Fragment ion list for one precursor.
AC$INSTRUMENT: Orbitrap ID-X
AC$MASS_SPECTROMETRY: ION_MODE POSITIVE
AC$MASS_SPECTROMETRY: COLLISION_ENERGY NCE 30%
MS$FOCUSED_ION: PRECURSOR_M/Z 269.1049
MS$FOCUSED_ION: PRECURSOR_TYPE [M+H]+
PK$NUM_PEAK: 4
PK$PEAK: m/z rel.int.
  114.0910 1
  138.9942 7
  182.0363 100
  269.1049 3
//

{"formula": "C13H17ClN2O2", "smiles": "C(CNC(=O)c1ccc(Cl)cc1)N1CCOCC1", "name": "moclobemide"}
